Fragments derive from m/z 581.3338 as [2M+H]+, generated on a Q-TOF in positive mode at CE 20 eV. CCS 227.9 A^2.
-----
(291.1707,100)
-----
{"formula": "C16H22N2O3"}
